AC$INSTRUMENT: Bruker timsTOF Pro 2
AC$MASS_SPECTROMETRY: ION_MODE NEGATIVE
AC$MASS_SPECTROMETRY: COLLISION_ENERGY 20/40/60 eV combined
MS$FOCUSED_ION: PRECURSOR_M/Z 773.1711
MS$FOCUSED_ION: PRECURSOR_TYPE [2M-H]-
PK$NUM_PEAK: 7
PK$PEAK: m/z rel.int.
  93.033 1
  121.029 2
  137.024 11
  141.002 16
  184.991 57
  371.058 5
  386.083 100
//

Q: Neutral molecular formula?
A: C18H17N3O5S
Q: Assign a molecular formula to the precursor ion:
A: C36H33N6O10S2-
Q: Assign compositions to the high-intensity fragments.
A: 184.991 C7H5O4S-; 141.002 C6H5O2S-
Q: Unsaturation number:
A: 12
Q: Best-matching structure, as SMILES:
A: Cc1c(NS(=O)(=O)c2ccc(C(=O)O)cc2)c(=O)n(-c2ccccc2)n1C
